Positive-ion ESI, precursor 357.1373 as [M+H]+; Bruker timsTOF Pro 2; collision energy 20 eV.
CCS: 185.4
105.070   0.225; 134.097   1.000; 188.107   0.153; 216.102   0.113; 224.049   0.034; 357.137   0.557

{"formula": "C20H21ClN2O2", "fragments": "216.102 C13H14NO2+, 188.107 C12H14NO+, 134.097 C9H12N+, 105.070 C8H9+", "smiles": "Cc1c(Cl)cccc1NC(=O)C1CC(=O)N(CCc2ccccc2)C1"}
